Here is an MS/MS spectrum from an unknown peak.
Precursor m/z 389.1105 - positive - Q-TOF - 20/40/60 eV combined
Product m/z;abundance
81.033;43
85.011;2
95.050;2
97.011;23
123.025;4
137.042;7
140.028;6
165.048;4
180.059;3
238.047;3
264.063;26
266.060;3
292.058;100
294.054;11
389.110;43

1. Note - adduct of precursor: [M+H]+
2. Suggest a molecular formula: C18H20N4O2S2
3. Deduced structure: CC(Sc1nnc(Cc2cccs2)n1C1CC1)C(=O)NCc1ccco1
